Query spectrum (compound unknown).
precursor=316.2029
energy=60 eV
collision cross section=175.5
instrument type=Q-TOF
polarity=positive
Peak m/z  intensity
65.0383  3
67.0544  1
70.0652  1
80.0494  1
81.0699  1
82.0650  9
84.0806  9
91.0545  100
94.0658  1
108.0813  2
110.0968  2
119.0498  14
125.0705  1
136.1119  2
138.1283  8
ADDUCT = [M+H]+
FORMULA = C18H25N3O2
SMILES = C=C(C)CN1CCC(NC(=O)NC2COc3ccccc32)CC1
